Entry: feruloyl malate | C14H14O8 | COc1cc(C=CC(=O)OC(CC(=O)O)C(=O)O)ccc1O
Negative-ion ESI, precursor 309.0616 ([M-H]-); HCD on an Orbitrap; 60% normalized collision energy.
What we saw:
71.014:27[C3H3O2-] 72.993:2[C2HO3-] 89.039:8[C7H5-] 115.003:12[C4H3O4-] 117.034:11[C8H5O-] 133.014:3[C4H5O5-] 134.037:100[C8H6O2-]
